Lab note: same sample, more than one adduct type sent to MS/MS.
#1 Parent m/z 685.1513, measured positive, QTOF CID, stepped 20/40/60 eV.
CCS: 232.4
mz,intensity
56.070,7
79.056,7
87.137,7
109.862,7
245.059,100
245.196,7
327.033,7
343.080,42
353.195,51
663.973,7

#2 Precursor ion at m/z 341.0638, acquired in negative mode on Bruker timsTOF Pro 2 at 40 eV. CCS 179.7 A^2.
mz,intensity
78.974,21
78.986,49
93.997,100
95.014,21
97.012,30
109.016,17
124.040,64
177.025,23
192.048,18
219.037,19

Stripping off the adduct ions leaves 342.0720 from 685.1513 as [2M+H]+, 342.0711 from 341.0638 as [M-H]-.
Question: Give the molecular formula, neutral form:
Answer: C14H18N2O4S2
Question: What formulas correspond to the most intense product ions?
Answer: from the [2M+H]+ precursor, 245.059 C9H13N2O4S+
Question: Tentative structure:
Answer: Cc1ccsc1CN(C)C(=O)c1ccc(CNS(C)(=O)=O)o1
Question: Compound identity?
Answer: 5-(methanesulfonamidomethyl)-N-methyl-N-[(3-methylthiophen-2-yl)methyl]furan-2-carboxamide
